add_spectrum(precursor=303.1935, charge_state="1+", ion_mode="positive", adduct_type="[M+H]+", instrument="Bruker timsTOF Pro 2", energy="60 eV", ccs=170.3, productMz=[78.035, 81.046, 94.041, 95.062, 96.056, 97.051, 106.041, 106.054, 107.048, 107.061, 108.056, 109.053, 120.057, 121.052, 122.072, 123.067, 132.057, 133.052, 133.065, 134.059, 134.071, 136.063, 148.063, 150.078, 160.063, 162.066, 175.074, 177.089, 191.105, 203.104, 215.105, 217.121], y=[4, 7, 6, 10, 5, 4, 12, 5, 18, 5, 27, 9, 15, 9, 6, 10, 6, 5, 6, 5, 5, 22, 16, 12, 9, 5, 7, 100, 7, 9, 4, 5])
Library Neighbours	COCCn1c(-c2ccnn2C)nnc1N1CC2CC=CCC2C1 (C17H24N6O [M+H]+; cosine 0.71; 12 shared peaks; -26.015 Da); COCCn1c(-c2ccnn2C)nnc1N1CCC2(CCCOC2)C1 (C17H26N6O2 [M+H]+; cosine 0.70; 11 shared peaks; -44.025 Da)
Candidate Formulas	C12H23FN6O2 (-1.4 ppm), C15H22N6O (+2.4 ppm), C13H27N4O2P (-3.1 ppm), C14H27ClN4O (-3.7 ppm); 16 CHNOPSFCl formulas within 10 ppm
Formula	C15H22N6O
Fragments	177.089 C7H9N6+, 150.078 C6H8N5+, 148.063 C6H6N5+, 108.056 C5H6N3+, 106.041 C5H4N3+
Groups	methoxy, pyrazole
Smiles	COCCn1c(-c2ccnn2C)nnc1N1CCC=C(C)C1
